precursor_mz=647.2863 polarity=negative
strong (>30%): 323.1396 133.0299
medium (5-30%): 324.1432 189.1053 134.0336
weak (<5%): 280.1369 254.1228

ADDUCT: [2M-H]-
NEUTRAL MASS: 324.1474
FORMULA: C19H20N2O3
FRAGMENTS: 323.1396 C19H19N2O3-, 189.1053 C11H13N2O-, 133.0299 C8H5O2-
NAME: 4-[2-(3-hydroxyphenyl)acetyl]-3-(2-methylphenyl)piperazin-2-one
SMILES: N1CCN(C(=O)Cc2cccc(O)c2)C(c2ccccc2C)C1=O
INSTRUMENT: Bruker timsTOF Pro 2
COLLISION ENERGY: 40 eV
CCS: 246.5
